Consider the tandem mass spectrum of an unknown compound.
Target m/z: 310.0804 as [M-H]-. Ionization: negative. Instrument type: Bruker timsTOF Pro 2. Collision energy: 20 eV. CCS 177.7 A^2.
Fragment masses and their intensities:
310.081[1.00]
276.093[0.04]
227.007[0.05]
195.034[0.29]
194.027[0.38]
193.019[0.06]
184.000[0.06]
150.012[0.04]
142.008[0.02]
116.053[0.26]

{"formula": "C12H17N5OS2", "smiles": "CN(Cc1nccs1)C(=O)Nc1nnc(C(C)(C)C)s1"}
